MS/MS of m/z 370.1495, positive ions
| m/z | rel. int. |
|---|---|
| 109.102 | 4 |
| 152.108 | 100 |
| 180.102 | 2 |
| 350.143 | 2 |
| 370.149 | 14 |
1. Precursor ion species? [M+H]+
2. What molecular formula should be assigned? C16H18F3N5O2
3. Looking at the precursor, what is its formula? C16H19F3N5O2+
4. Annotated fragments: 109.102 C8H13+
5. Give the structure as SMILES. Cn1cc(-c2noc(C3(C4CCCC4)CCNC3=O)n2)c(C(F)(F)F)n1
6. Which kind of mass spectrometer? Bruker timsTOF Pro 2
7. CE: 20 eV
8. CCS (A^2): 178.3
